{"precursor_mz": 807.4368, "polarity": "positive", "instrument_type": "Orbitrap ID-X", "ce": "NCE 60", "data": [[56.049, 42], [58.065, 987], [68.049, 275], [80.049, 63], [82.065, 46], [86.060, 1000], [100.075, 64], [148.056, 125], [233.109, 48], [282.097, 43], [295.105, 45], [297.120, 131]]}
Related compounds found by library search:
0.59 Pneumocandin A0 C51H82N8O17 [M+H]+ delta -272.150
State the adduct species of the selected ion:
[M+H]+
What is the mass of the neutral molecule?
806.4291
Which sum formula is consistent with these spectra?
C42H56F2N8O6
Peak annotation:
297.120 C18H15F2N2+; 233.109 C13H14FN2O+; 148.056 C9H7FN+; 100.075 C5H10NO+; 86.060 C4H8NO+; 80.049 C5H6N+; 68.049 C4H6N+; 58.065 C3H8N+
rdbe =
18
Into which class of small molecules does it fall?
Amino acids, peptides, and analogues
Structural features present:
amide, alcohol, secondary amine, benzene ring, indole, pyrrolidine, aryl fluoride
Give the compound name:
Birinapant
Which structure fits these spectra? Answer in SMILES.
C1C(O)CC(Cc2c(-c3[nH]c4cc(F)ccc4c3CC3CC(O)CN3C(=O)C(CC)NC(=O)C(C)NC)[nH]c3cc(F)ccc23)N1C(=O)C(CC)NC(=O)C(C)NC
